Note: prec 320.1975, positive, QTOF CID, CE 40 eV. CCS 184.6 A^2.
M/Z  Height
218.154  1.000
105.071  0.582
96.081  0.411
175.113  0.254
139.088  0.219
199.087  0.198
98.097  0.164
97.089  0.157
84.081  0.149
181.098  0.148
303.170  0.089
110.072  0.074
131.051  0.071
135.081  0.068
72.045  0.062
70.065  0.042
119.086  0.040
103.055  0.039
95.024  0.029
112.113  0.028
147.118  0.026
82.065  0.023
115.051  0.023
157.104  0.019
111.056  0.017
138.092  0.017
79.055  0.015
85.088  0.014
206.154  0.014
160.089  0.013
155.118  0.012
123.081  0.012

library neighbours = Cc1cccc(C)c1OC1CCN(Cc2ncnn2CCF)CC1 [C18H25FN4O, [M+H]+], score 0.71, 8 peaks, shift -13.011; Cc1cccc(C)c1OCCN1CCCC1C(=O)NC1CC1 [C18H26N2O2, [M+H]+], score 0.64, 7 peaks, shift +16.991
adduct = [M+H]+
formula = C17H25N3O3
diagnostic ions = 84.081 = tetrahydropyridinium (piperidine type)
groups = amide; imide; tertiary amine; urea; benzene ring; piperidine
smiles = Cc1ccc(C)c(OC2CCN(CCC(=O)NC(N)=O)CC2)c1
